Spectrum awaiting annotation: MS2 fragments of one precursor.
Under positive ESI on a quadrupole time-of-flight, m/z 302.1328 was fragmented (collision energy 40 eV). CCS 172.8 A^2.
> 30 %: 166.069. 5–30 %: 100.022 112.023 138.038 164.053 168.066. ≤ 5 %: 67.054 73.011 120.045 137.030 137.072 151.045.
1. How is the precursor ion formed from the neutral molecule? [M+H]+
2. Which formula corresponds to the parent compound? C16H19N3OS
3. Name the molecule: 5-methyl-N-[1-(4-methyl-1,3-thiazol-2-yl)cyclopentyl]pyridine-3-carboxamide
4. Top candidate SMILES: Cc1cncc(C(=O)NC2(c3nc(C)cs3)CCCC2)c1
